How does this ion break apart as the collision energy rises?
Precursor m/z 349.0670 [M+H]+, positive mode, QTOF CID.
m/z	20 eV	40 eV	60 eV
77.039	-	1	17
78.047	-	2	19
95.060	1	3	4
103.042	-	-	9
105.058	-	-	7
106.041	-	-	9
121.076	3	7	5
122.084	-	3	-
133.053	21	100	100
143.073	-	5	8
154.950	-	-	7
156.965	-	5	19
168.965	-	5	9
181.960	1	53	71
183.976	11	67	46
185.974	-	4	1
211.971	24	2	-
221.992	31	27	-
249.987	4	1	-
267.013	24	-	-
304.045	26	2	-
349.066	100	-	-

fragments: 304.045 C14H15BrN3+, 267.013 C11H12BrN2O+, 221.992 C10H9BrN+, 211.971 C8H7BrNO+, 183.976 C7H7BrN+, 181.960 C7H5BrN+, 156.965 C6H6Br+, 78.047 C6H6+
formula: C15H17BrN4O
name: 2-(4-bromophenyl)-2-[3-(4-methyl-1H-pyrazol-1-yl)azetidin-1-yl]acetamide
smiles: Cc1cnn(C2CN(C(C(N)=O)c3ccc(Br)cc3)C2)c1
